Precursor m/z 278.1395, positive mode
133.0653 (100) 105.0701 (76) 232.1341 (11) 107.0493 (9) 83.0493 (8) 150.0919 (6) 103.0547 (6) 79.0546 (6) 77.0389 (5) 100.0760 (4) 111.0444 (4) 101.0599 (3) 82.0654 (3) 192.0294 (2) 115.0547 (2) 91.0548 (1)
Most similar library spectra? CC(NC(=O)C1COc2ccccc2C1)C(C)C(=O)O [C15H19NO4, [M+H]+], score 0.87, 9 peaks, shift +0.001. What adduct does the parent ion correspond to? [M+H]+. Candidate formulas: C15H19NO4 (+2.9 ppm), C13H21F2NOS (+3.7 ppm), C10H19F4NO3 (+7.6 ppm), C12H23NO4S (-9.2 ppm); 16 CHNOPSFCl formulas within 10 ppm. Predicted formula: C15H19NO4. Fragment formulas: 232.1341 C14H18NO2+, 150.0919 C9H12NO+, 133.0653 C9H9O+, 107.0493 C7H7O+, 105.0701 C8H9+, 103.0547 C8H7+, 83.0493 C5H7O+, 79.0546 C6H7+. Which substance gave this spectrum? 5-[(3,4-dihydro-2H-1-benzopyran-3-yl)carbamoyl]pentanoic acid. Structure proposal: O=C(O)CCCCC(=O)NC1COc2ccccc2C1. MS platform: Bruker timsTOF Pro 2. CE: 40 eV. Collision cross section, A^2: 165.7.
